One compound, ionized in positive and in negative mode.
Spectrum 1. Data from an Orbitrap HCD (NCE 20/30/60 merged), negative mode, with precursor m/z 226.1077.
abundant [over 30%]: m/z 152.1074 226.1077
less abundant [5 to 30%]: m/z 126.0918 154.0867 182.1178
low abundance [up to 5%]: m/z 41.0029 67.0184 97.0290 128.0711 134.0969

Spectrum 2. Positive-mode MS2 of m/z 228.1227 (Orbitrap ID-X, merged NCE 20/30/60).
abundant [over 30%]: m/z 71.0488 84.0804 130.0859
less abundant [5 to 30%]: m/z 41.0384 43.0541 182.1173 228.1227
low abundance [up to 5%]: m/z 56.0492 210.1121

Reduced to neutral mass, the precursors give 227.1150 from 226.1077 as [M-H]-, 227.1154 from 228.1227 as [M+H]+.
Formula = C11H17NO4
Fragments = from the [M-H]- precursor, 182.1178 C10H16NO2-; 154.0867 C8H12NO2-; 152.1074 C9H14NO-; 128.0711 C6H10NO2-; 126.0918 C7H12NO-
Smiles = O=C(O)C1CCCCN1C(=O)C1CCCO1
